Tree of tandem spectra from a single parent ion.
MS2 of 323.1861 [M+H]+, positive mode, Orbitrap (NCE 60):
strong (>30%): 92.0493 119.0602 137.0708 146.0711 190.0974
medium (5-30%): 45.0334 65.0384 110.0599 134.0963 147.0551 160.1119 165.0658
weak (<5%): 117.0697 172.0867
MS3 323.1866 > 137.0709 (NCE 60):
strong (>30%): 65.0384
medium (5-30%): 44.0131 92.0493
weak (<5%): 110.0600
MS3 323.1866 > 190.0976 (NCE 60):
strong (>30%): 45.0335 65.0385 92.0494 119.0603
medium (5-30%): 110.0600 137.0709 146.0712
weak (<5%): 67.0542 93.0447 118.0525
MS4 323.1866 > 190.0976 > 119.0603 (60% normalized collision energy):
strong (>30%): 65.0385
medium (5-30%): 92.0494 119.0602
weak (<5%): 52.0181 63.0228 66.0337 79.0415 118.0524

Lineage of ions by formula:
C19H23N4O+ -(C9H11N)-> C10H12N3O+ -(C3H5NO)-> C7H7N2+
Question: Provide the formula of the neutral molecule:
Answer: C19H22N4O
Question: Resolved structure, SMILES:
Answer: c1c(C(=O)NCCN2CCc3ccccc3C2)ncnc1C1CC1
